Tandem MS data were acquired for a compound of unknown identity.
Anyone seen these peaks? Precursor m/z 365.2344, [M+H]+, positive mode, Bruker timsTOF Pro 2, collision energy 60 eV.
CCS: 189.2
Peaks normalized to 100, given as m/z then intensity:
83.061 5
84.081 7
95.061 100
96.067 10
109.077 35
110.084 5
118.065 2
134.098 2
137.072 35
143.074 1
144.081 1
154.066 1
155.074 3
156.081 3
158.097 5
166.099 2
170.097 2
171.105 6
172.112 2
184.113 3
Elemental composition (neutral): C22H28N4O. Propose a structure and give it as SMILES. c1cc(CC)c2[nH]cc(C3CCN(C(=O)CCc4cncn4C)CC3)c2c1.
